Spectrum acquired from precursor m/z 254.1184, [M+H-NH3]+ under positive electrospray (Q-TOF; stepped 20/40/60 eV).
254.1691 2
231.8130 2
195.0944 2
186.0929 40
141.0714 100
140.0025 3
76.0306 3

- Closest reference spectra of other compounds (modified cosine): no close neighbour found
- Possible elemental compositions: C16H18N2O2 (+3.1 ppm), C15H23ClO2 (-3.6 ppm), C8H23ClN6S (-6.2 ppm), C11H19ClN6 (+6.3 ppm); 19 CHNOPSFCl formulas within 10 ppm
- What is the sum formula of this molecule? C16H18N2O2
- Major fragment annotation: 186.0929 C12H12NO+, 141.0714 C11H9+
- Canonical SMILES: CC(CC(N)=O)NC(=O)Cc1cccc2ccccc12
